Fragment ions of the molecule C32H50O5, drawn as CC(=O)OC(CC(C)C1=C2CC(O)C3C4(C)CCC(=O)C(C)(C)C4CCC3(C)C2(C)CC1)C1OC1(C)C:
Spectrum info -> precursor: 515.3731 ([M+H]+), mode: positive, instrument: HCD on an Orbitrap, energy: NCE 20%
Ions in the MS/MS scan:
strong (>30%): 97.0646 [C6H9O+] 151.1117 [C10H15O+] 187.1483 [C14H19+] 199.1484 [C15H19+] 201.1639 [C15H21+] 205.1590 [C14H21O+] 213.1644 [C16H21+] 219.1747 [C15H23O+]
